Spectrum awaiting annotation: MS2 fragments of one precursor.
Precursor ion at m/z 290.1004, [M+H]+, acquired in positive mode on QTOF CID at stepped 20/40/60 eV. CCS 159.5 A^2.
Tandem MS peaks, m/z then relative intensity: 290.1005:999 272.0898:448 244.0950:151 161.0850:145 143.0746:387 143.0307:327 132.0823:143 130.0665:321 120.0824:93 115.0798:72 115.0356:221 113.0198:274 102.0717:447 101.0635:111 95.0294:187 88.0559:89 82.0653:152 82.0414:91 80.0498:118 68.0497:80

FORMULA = C13H14F3NO3
NAME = 2-(2,4-difluorophenoxy)-1-[(2S,4S)-4-fluoro-2-(hydroxymethyl)pyrrolidin-1-yl]ethan-1-one
SMILES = O=C(COc1ccc(F)cc1F)N1CC(F)CC1CO
